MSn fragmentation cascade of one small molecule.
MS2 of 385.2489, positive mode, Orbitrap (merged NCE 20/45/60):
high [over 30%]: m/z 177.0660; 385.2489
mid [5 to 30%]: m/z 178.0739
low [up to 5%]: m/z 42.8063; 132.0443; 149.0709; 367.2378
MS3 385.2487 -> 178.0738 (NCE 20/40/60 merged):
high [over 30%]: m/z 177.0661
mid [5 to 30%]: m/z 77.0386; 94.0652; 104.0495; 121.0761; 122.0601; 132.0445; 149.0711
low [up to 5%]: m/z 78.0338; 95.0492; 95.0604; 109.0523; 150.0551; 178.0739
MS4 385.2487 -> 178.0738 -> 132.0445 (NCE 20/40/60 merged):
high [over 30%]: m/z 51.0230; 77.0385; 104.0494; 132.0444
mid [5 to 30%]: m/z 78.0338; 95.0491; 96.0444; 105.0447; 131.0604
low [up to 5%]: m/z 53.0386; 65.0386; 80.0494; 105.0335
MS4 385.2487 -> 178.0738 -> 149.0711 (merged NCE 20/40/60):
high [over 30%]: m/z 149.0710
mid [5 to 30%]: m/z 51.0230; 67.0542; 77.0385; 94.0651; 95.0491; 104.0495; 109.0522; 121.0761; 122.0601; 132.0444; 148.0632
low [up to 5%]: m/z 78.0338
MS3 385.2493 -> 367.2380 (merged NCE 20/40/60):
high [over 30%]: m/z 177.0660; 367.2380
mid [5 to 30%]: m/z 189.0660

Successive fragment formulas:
C23H33N2O3+ -(C14H23O)-> C9H10N2O2+ -(CH4NO)-> C8H6NO+
C23H33N2O3+ -(C14H23O)-> C9H10N2O2+ -(CHO)-> C8H9N2O+
C23H33N2O3+ -(H2O)-> C23H31N2O2+
Adduct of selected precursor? [M+H]+. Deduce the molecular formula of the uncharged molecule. C23H32N2O3. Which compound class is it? Isoindoles. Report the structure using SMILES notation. CC1CCC2C(C)(C)C(O)CCC2(C)C12Cc1c(O)cc3c(c1O2)C(N)=NC3.
